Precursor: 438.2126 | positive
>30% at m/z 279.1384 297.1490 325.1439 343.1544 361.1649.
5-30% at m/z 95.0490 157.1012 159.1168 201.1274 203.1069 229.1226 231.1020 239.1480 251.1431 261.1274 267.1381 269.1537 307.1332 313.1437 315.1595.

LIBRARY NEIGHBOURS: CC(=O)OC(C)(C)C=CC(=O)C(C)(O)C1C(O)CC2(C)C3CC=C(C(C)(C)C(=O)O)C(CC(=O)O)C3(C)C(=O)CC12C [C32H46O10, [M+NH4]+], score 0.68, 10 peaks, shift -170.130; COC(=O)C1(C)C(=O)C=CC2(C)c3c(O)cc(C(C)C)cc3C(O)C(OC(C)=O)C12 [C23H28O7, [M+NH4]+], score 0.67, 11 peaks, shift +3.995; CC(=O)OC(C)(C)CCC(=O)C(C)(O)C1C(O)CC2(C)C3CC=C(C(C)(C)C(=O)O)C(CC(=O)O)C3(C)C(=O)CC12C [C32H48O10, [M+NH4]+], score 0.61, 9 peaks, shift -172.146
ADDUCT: [M+NH4]+
CANDIDATE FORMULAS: C22H28O8 (+0.8 ppm), C23H32O3S2 (-1.2 ppm), C14H31F2N4O4PS (+3.8 ppm); 75 CHNOPSFCl formulas within 5 ppm
FORMULA: C22H28O8
RDBE: 9
NP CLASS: Terpenoids / Diterpenoids
SMILES: CC(=O)OCC12C(O)CC(C)C3(CC(c4ccoc4)OC3=O)C1CC(O)CC21CO1
NAME: Teumarin
MAIN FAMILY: Lamiaceae
INSTRUMENT: Orbitrap ID-X
COLLISION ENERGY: 20% (normalized)
